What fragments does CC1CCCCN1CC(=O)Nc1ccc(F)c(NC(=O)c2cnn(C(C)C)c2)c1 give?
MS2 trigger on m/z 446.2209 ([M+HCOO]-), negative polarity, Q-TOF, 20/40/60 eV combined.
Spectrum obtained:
m/z 400.2177, 100%; 380.2107, 35%; 353.1965, 6%; 338.1662, 4%; 338.1598, 2%; 311.1541, 3%; 310.1438, 11%; 241.1070, 10%; 198.0586, 4%; 198.0552, 5%; 198.0304, 3%; 156.0321, 3%; 125.0526, 3%
Collision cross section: 212.5
